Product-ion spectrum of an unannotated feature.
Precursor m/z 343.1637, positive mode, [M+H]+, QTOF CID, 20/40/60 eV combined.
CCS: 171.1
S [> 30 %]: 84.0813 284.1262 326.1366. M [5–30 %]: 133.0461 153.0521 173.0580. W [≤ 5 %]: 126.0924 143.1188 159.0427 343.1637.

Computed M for [M+H]+: 343.1637 - 1.0073 = 342.1564
57 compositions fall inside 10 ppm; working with C17H21F3N2O2 (+2.7 ppm; RDBE 7).
Top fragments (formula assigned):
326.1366 C17H19F3NO2+, loss of ammonia (H3N)
284.1262 C15H17F3NO+, loss of C2H5NO
173.0580 C9H8F3+, loss of C8H14N2O2
126.0924 C7H12NO+, loss of C10H10F3NO
84.0813 C5H10N+, loss of C12H12F3NO2; tetrahydropyridinium (piperidine type)
Bond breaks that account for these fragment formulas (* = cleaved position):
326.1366 *C(=O)CC1CCCCN1C(=O)CCc1ccc(C(F)(F)F)cc1
284.1262 *C1CCCCN1C(=O)CCc1ccc(C(F)(F)F)cc1
173.0580 *CCc1ccc(C(F)(F)F)cc1
84.0813 *C1CCCCN1*
Verdict: c1cc(C(F)(F)F)ccc1CCC(=O)N1CCCCC1CC(N)=O (formula C17H21F3N2O2).
Isomers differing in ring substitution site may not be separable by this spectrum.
